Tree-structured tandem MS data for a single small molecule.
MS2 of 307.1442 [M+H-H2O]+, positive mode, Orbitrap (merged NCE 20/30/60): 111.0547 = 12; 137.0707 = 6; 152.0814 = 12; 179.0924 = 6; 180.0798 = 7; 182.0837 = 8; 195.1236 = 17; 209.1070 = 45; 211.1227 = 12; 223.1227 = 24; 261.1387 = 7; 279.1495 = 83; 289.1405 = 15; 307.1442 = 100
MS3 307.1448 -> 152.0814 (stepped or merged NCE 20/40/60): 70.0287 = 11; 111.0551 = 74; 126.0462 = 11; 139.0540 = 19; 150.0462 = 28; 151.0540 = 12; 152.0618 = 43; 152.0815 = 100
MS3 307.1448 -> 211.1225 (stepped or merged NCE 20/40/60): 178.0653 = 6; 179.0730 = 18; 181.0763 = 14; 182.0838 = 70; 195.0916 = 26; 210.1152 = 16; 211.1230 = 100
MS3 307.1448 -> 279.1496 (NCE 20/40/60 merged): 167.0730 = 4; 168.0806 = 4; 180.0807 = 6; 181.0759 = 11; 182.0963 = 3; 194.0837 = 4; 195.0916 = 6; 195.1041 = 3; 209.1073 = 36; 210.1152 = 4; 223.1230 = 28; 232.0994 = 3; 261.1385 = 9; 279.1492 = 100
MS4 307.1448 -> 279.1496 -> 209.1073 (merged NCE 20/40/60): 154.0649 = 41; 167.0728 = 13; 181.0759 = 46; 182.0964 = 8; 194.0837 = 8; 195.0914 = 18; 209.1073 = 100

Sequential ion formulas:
C19H19N2O2+ -(C5H4O2)-> C14H15N2+
C19H19N2O2+ -(CO)-> C18H19N2O+ -(C4H6O)-> C14H13N2+
Composition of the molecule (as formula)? C19H20N2O3
Which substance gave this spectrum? 5-[(9-ethyl-9H-carbazol-3-yl)amino]-5-oxopentanoic acid
Elucidated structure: CCn1c2ccccc2c2cc(NC(=O)CCCC(=O)O)ccc21
